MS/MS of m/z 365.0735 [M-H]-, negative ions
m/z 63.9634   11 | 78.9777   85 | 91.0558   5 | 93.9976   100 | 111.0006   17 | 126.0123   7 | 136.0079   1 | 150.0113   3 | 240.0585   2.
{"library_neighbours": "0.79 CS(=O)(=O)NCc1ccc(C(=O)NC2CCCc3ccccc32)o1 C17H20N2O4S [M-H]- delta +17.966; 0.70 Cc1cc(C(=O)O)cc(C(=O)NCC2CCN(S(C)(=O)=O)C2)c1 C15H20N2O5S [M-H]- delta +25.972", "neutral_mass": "366.0805", "formula": "C17H19ClN2O3S", "fragments": "111.0006 C6H4Cl-, 93.9976 CH4NO2S-, 63.9634 O2S-", "name": "2-[N-(4-chlorophenyl)methanesulfonamido]-N-[(4-methylphenyl)methyl]acetamide", "smiles": "Cc1ccc(CNC(=O)CN(c2ccc(Cl)cc2)S(C)(=O)=O)cc1", "instrument": "Bruker timsTOF Pro 2", "collision_energy": "60 eV", "ccs": "189.3"}
